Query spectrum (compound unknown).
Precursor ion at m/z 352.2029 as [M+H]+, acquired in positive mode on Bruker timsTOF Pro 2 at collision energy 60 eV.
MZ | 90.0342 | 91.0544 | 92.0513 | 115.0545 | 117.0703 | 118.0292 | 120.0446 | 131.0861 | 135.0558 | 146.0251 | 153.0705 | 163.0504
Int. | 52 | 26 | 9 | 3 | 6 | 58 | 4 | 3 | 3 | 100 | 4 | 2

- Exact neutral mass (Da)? 351.1947
- Looking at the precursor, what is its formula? C21H26N3O2+
- Assign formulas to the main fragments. 146.0251 C8H4NO2+; 135.0558 C7H7N2O+; 120.0446 C7H6NO+; 118.0292 C7H4NO+; 117.0703 C9H9+; 92.0513 C6H6N+; 91.0544 C7H7+; 90.0342 C6H4N+
- What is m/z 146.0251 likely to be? C8H4NO2+
- For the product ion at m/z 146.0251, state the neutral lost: C13H22N2
- Any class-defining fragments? 91.0544 = benzyl/tropylium
- Empirical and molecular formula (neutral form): C21H25N3O2
- Determine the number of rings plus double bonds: 11
- Which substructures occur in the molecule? amide; urea; benzene ring; piperidine
- Proposed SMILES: NC(=O)Nc1cccc(C(=O)N2CCC(CCc3ccccc3)CC2)c1
